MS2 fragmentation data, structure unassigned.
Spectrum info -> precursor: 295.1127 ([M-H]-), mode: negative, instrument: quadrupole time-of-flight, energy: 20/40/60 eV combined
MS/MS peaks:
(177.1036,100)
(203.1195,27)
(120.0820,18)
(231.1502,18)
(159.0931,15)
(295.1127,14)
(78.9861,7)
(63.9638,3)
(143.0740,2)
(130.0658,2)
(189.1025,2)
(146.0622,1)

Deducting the [M-H]- adduct from the precursor gives 295.1127 + 1.0073 = 296.1200 Da.
Note: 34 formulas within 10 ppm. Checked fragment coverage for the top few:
C12H14F2N6O +0.9 ppm, 86%
C14H20N2O3S +1.7 ppm, 100%
C12H25O4PS -3.9 ppm, 87%
C13H25ClO3S -4.4 ppm, 87%
C8H21N6O2PS +5.2 ppm, 100%
Coverage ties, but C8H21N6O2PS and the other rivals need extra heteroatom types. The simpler C14H20N2O3S is right (+1.7 ppm; RDBE 6).
MS2 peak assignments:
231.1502 C14H19N2O-, loss of sulfur dioxide (O2S)
203.1195 C12H15N2O-, loss of C2H4O2S
177.1036 C10H13N2O-, loss of C4H6O2S
159.0931 C10H11N2-, loss of C4H8O3S
120.0820 C8H10N-, loss of C6H9NO3S
Fragment-to-structure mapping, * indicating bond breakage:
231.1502 *CCN(CC*)CC(=O)Nc1c(C)cccc1C
177.1036 *N(*)CC(=O)Nc1c(C)cccc1C
120.0820 *Nc1c(C)cccc1C
Answer: C14H20N2O3S, Cc1cccc(C)c1NC(=O)CN1CCS(=O)(=O)CC1
